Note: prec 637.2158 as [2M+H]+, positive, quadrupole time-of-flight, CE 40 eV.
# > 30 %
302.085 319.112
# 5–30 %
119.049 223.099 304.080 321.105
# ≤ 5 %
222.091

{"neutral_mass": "318.1038", "formula": "C16H18N2O3S", "fragments": "302.085 C16H16NO3S+, 119.049 C8H7O+", "smiles": "Cc1ccc(NC(=O)c2cccc(CN)c2)cc1S(C)(=O)=O"}
